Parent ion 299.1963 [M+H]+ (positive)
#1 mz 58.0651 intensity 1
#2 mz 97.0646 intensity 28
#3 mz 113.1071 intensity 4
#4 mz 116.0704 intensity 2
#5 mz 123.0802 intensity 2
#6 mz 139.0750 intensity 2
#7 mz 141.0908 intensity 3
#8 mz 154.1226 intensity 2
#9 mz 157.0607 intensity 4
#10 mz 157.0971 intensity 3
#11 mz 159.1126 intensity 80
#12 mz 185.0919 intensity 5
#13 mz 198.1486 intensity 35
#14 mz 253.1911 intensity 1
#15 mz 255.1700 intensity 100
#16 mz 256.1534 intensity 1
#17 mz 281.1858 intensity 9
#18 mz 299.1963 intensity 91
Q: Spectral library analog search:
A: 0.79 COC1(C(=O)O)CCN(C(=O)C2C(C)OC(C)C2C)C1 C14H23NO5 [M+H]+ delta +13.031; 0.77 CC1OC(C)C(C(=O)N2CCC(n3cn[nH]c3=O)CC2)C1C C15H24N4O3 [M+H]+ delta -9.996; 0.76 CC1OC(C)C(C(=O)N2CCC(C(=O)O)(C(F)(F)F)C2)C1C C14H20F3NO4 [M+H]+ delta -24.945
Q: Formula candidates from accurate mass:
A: C13H28F2N2OS (-0.1 ppm), C15H26N2O4 (-0.8 ppm), C9H27N6O3P (+2.7 ppm), C16H27FN2S (+3.8 ppm), C8H23FN8O3 (+4.4 ppm); 8 CHNOPSFCl formulas within 5 ppm
Q: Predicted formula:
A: C15H26N2O4
Q: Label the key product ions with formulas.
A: 255.1700 C13H23N2O3+, 198.1486 C11H20NO2+, 159.1126 C7H15N2O2+
Q: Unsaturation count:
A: 4
Q: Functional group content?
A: carboxylic acid; amide; tertiary amine
Q: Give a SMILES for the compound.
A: CC1OC(C)C(C(=O)N2CCCN(CC(=O)O)CC2)C1C
Q: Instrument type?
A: Orbitrap ID-X
Q: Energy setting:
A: 20% (normalized)
